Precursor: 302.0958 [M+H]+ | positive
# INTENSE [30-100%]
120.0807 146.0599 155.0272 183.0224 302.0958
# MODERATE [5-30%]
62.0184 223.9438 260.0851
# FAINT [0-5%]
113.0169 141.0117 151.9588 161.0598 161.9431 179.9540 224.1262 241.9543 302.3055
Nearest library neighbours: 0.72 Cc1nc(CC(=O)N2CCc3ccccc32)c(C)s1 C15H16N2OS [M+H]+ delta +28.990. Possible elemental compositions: C15H15N3O2S (+0.1 ppm), C11H18ClF2NO4 (-2.4 ppm), C10H15F4N3OS (+4.4 ppm); 21 CHNOPSFCl formulas within 5 ppm. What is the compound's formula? C15H15N3O2S. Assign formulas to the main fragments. 260.0851 C13H14N3OS+; 183.0224 C7H7N2O2S+; 155.0272 C6H7N2OS+; 146.0599 C9H8NO+; 120.0807 C8H10N+. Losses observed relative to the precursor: C2H2O (ketene) to 260.0851. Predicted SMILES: c1cccc2c1CCN2C(=O)Cc1csc(NC(C)=O)n1. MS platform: Orbitrap ID-X. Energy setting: NCE 20%.
